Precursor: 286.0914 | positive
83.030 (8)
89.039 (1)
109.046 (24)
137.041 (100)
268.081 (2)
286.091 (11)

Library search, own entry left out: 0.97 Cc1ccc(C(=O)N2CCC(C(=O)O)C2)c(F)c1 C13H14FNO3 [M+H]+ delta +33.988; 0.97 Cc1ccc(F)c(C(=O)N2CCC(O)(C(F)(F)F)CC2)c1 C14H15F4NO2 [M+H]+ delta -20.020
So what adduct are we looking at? [M+H]+
Exact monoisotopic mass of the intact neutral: 285.0835
Deduce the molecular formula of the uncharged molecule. C13H16FNO3S
Assigned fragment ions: 137.041 C8H6FO+; 109.046 C7H6F+
From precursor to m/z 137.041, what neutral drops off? C5H11NO2S
Putative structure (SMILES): Cc1ccc(C(=O)NCC2CCCS2(=O)=O)c(F)c1
Annotated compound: N-[(1,1-dioxo-1lambda6-thiolan-2-yl)methyl]-2-fluoro-4-methylbenzamide
Instrument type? Bruker timsTOF Pro 2
Collision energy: stepped 20/40/60 eV
CCS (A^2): 159.2
